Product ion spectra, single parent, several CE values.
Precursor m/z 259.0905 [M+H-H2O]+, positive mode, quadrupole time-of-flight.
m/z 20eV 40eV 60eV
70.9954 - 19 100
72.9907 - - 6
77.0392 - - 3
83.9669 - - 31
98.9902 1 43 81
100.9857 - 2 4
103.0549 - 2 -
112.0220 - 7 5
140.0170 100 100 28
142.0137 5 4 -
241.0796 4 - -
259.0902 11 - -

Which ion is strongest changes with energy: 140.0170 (C6H6NOS+) at the low end, 70.9954 (C3H3S+) at the high end.
fragments: 140.0170 C6H6NOS+, 98.9902 C4H3OS+, 83.9669 C3OS+, 70.9954 C3H3S+
formula: C14H16N2O2S
smiles: CC(Oc1cccc(C#N)c1)C(=O)N1CCSCC1
